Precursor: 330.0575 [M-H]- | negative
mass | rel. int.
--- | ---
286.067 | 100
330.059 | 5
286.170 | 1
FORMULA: C14H18ClNO4S
FRAGMENTS: 286.067 C13H17ClNO2S-
SMILES: C1CCC(CC(=O)O)N(S(=O)(=O)c2cc(C)ccc2Cl)C1
INSTRUMENT: Bruker timsTOF Pro 2
COLLISION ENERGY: 20 eV
CCS: 170.4
